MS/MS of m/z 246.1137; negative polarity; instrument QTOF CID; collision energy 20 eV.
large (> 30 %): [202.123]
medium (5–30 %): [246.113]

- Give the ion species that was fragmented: [M-H]-
- Which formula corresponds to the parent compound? C14H17NO3
- Can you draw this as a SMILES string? CC(C)C(=O)N1CCCc2c(C(=O)O)cccc21
